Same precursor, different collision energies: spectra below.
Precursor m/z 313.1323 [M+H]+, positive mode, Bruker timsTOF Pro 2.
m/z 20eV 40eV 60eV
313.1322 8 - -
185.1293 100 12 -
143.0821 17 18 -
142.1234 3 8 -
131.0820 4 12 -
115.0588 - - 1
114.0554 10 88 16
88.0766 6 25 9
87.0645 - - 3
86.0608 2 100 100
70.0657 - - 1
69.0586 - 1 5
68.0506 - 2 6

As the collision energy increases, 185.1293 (C9H17N2O2+) gives way to 86.0608 (C4H8NO+) as the dominant ion.
Question: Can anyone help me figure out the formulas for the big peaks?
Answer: 185.1293 C9H17N2O2+; 143.0821 C6H11N2O2+; 131.0820 C5H11N2O2+; 114.0554 C5H8NO2+; 88.0766 C4H10NO+; 86.0608 C4H8NO+
Question: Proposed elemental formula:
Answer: C15H21ClN2O3
Question: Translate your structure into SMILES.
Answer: CCC(CNC(=O)N1CCCCO1)Oc1ccccc1Cl
